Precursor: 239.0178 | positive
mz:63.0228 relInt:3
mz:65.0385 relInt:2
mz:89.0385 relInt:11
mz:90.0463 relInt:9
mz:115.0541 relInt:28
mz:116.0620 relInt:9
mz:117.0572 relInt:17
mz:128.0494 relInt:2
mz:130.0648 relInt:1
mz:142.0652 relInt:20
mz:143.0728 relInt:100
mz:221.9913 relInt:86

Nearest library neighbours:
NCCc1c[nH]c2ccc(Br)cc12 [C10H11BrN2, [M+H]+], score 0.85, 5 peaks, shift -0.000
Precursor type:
[M+H]+
Composition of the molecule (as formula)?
C10H11BrN2
What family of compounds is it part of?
Organoheterocyclic compounds / Indoles and derivatives
Assigned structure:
NCCc1c[nH]c2cc(Br)ccc12
Give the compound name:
2-(6-bromo-1H-indol-3-yl)ethanamine
Primary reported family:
Didemnidae
Which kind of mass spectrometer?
Orbitrap ID-X, MSn scans merged into one pseudo-MS2
Energy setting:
stepped or merged NCE 15/20/40/60
